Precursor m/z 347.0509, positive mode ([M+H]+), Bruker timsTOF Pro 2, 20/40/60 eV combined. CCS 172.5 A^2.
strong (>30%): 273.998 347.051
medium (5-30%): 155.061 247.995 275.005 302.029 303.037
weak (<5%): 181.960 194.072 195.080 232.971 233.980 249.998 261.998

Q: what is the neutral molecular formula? C15H15BrN4O. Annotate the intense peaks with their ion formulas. 303.037 C14H14BrN3+; 302.029 C14H13BrN3+; 273.998 C12H9BrN3+; 233.980 C10H7BrN2+; 155.061 C10H7N2+. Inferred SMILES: NC(=O)C1CCCN1c1ccnc(-c2ccc(Br)cc2)n1.
